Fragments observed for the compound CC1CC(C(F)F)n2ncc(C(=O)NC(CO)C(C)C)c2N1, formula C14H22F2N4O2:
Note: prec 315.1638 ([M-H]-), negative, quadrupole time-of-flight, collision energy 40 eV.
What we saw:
315.1634 106
237.1359 999
235.1204 45
230.0735 21
219.1227 103
186.0851 209
166.0797 90
146.0721 211
144.0574 61
134.0364 21
133.0529 57
131.0506 37
126.0547 25
120.0568 32
119.0364 34
108.0574 318
78.0355 45
